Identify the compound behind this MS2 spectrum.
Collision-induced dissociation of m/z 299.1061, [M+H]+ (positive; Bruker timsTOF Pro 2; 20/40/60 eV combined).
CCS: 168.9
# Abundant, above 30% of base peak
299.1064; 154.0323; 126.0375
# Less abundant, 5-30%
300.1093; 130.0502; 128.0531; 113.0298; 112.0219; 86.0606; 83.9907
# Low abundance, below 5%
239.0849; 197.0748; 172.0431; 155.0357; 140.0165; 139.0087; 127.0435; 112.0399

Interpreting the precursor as [M+H]+ gives M = 299.1061 - 1.0073, i.e. 298.0988 Da.
How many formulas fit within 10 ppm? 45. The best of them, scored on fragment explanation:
C13H18N2O4S +0.3 ppm, 87%
C11H15FN6OS -8.0 ppm, 81%
C11H17F3N2O2S +8.5 ppm, 88%
Tie-break: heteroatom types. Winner C13H18N2O4S (+0.3 ppm, RDBE 6); runner-up C11H17F3N2O2S needs more element kinds.
With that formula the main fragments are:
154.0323 C7H8NOS+, loss of C6H11NO3
130.0502 C5H8NO3+, loss of C8H11NOS
128.0531 C6H10NS+, loss of C7H9NO4
126.0375 C6H8NS+, loss of C7H11NO4
86.0606 C4H8NO+, loss of C9H11NO3S
The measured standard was 2-{4-[2-(propan-2-yl)-1,3-thiazole-5-carbonyl]morpholin-3-yl}acetic acid (C13H18N2O4S), SMILES O=C(c1cnc(C(C)C)s1)N1CCOCC1CC(=O)O.
